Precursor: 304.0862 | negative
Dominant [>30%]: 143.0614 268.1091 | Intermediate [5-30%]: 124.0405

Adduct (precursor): [M+Cl]-. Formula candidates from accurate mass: C7H17ClFN7O (+0.3 ppm), C8H15N9S (-1.2 ppm), C15H15N3O2 (+1.4 ppm), C12H16FN3O3 (-2.9 ppm); 10 CHNOPSFCl formulas within 5 ppm. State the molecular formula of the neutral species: C15H15N3O2. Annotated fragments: 268.1091 C15H14N3O2-; 143.0614 C9H7N2-; 124.0405 C6H6NO2-. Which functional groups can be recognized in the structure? amide, benzene ring, pyridine. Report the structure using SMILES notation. O=C(CNC(=O)C1CC1)Nc1cccc2ncccc12. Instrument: Orbitrap ID-X, MSn scans merged into one pseudo-MS2. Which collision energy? merged NCE 15/20/40/60.
